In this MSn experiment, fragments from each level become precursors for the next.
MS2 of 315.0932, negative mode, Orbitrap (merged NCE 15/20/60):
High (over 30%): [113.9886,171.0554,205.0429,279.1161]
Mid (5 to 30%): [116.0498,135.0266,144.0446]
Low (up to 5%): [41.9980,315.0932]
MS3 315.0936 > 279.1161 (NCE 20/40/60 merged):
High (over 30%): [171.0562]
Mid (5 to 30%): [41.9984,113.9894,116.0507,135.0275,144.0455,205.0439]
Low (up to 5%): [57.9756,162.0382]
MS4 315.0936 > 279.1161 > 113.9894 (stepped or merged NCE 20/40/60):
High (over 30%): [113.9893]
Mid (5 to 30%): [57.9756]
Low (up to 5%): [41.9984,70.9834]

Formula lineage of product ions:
C14H20ClN2O2S- -(ClH)-> C14H19N2O2S- -(C11H17O)-> C3H2N2OS-
1. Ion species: [M+Cl]-
2. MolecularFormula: C14H20N2O2S
3. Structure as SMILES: CC(C)(C)OC(=O)NC(Cc1ccccc1)C(N)=S
